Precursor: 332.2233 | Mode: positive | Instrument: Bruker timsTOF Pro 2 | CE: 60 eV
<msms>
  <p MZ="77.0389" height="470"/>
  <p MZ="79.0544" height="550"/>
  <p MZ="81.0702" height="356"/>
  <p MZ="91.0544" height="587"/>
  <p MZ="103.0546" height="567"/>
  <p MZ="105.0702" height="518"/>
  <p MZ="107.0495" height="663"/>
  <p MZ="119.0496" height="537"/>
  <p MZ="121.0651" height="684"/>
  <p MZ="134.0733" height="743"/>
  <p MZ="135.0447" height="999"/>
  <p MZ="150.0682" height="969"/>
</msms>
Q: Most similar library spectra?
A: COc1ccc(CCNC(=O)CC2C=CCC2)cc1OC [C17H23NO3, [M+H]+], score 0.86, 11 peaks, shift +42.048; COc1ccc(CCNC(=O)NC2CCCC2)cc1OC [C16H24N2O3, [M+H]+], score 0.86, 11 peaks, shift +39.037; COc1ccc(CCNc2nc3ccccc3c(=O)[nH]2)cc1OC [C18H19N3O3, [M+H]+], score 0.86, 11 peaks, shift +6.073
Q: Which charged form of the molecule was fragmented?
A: [M+H]+
Q: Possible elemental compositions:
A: C13H29N7OS (+1.8 ppm), C18H26FN5 (-3.6 ppm), C20H29NO3 (+3.9 ppm), C18H31F2NS (+4.5 ppm), C14H30N5O2P (+7.0 ppm); 13 CHNOPSFCl formulas within 10 ppm
Q: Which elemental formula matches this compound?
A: C20H29NO3
Q: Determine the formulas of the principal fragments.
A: 150.0682 C9H10O2+, 135.0447 C8H7O2+, 134.0733 C9H10O+, 121.0651 C8H9O+, 107.0495 C7H7O+, 103.0546 C8H7+, 91.0544 C7H7+, 79.0544 C6H7+
Q: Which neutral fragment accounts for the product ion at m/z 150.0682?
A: C11H20NO
Q: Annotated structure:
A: CC(C)=CC1C(C(=O)NCCc2ccc(OC)c(OC)c2)C1(C)C
